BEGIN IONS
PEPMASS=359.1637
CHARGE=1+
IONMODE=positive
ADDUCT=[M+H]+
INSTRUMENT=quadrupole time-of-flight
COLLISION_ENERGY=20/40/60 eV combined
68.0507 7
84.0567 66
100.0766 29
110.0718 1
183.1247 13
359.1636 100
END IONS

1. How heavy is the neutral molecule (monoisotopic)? 358.1554
2. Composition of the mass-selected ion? C17H20FN6O2+
3. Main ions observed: 100.0766 C5H10NO+, 84.0567 C3H6N3+, 68.0507 C4H6N+
4. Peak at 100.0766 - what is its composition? C5H10NO+
5. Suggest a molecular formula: C17H19FN6O2
6. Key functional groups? methoxy, nitrile, urea, benzene ring, pyrrolidine, aryl fluoride
7. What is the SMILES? COC1CC(c2nncn2C)N(C(=O)NCc2ccc(C#N)c(F)c2)C1
